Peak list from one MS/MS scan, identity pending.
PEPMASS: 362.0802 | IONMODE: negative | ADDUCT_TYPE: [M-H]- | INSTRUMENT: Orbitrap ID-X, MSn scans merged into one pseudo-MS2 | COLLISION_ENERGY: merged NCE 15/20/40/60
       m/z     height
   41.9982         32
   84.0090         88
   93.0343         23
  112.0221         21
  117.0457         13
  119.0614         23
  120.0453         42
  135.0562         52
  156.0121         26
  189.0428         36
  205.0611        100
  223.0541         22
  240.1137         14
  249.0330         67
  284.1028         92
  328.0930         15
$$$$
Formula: C16H17N3O5S
Smiles: CC1=C(C(=O)O)N2C(=O)C(NC(=O)C(N)c3ccc(O)cc3)C2SC1
Name: cefadroxil
